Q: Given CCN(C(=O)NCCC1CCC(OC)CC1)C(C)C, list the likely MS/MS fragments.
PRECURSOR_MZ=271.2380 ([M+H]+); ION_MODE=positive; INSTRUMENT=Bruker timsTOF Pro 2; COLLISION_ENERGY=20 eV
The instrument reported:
72.045 11 C3H6NO+
88.113 27 C5H14N+
114.092 100 C6H12NO+
143.118 3 C7H15N2O+
239.213 80 C14H27N2O+
271.239 30 C15H31N2O2+
